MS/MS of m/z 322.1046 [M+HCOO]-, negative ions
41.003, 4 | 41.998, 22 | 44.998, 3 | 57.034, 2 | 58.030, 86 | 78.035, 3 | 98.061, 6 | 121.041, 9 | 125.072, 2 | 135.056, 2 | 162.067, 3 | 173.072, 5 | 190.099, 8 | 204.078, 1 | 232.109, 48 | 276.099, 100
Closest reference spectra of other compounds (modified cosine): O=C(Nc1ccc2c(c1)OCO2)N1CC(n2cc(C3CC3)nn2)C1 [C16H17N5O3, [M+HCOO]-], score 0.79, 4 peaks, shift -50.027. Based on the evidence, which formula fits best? C13H15N3O4. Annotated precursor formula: C14H16N3O6-. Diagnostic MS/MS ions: 41.998 = cyanate. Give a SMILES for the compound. CC(=O)NC1CCN(C(=O)c2ccc(C(=O)O)nc2)C1. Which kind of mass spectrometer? Orbitrap ID-X, MSn scans merged into one pseudo-MS2. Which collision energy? stepped or merged NCE 15/20/40/60.
